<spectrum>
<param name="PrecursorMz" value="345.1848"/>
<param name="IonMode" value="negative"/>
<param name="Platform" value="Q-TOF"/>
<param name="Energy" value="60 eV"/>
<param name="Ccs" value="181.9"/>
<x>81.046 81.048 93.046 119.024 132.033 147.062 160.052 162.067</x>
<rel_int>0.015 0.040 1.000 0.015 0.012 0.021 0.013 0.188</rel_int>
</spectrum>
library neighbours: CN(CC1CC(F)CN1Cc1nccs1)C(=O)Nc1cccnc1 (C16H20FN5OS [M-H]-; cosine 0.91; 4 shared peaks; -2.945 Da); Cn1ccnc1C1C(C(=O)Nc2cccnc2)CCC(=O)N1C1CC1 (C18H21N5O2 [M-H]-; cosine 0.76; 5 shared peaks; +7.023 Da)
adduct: [M-H]-
formula: C17H23FN6O
rdbe: 9
groups: tertiary amine, urea, pyridine, pyrrolidine, imidazole
smiles: CN(CC1CC(F)CN1Cc1nccn1C)C(=O)Nc1cccnc1
